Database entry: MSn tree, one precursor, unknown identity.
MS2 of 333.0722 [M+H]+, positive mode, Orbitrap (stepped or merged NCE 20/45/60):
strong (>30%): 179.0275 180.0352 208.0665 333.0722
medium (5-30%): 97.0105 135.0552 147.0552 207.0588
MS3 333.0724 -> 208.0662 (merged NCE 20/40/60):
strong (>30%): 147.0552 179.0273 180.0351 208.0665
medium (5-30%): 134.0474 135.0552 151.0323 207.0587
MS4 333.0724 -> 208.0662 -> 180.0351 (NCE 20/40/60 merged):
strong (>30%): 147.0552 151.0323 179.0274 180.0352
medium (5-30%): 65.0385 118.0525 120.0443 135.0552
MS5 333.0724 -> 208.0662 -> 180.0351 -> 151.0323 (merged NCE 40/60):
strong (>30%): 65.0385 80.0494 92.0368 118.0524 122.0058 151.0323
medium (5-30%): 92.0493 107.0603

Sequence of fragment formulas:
C16H17N2O2S2+ -(C6H5OS)-> C10H12N2OS+ -(C2H4)-> C8H8N2OS+ -(CHO)-> C7H7N2S+
{"formula": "C16H16N2O2S2", "smiles": "CCOc1ccc2c(c1)nc(SCC(=O)c1cccs1)n2C"}
